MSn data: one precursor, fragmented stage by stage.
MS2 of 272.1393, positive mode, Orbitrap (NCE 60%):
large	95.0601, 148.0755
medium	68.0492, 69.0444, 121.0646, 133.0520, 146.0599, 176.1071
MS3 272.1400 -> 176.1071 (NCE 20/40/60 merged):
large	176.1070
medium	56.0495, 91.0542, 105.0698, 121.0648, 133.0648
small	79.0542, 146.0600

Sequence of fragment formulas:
C15H18N3O2+ -(C4H4N2O)-> C11H14NO+
Q: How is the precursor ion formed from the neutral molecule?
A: [M+H]+
Q: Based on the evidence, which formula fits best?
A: C15H17N3O2
Q: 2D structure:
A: CC(C(=O)N1CCc2ccc(O)cc2C1)n1cccn1
